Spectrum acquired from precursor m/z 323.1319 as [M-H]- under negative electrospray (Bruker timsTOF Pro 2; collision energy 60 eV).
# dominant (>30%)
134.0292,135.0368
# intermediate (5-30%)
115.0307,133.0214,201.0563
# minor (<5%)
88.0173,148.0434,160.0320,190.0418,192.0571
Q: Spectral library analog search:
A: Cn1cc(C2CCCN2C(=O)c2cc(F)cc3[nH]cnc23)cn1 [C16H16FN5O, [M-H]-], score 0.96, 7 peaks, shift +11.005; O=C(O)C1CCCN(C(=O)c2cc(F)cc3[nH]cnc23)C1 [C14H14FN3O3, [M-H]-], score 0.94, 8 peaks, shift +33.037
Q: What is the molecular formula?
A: C18H17FN4O
Q: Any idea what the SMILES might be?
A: NC1CN(C(=O)c2cc(F)cc3[nH]cnc23)CC1c1ccccc1
